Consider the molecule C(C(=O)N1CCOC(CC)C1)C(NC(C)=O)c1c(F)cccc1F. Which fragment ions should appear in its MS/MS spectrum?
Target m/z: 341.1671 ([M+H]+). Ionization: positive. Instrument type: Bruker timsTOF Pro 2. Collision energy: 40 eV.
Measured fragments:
strong (>30%): 142.047 [C7H6F2N+] 167.031 [C9H5F2O+]
medium (5-30%): 184.058 [C9H8F2NO+] 116.108 [C6H14NO+] 139.036 [C8H5F2+]
Ion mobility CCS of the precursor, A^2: 179.4
